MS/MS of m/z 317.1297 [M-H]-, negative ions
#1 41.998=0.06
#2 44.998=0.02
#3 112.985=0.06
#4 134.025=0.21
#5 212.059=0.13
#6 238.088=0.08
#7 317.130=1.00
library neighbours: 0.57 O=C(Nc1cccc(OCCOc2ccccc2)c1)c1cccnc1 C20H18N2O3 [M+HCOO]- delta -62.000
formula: C20H18N2O2
rdbe: 13
smiles: Cc1ccc(Oc2ccc(NC(=O)c3ccncc3)cc2)cc1C
instrument: Orbitrap ID-X
collision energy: merged NCE 20/45/60
